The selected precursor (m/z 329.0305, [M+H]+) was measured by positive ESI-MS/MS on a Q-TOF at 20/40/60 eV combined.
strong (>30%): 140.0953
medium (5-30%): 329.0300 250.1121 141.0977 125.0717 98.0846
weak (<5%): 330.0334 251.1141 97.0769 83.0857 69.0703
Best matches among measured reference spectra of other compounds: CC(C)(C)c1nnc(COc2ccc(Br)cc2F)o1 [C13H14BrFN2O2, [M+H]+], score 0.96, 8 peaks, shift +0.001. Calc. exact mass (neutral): 328.0223. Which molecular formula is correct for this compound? C13H14BrFN2O2. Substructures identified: benzene ring, aryl fluoride, aryl bromide. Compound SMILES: CC(C)(C)c1nnc(COc2ccc(F)cc2Br)o1. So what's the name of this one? 2-[(2-bromo-4-fluorophenoxy)methyl]-5-tert-butyl-1,3,4-oxadiazole.
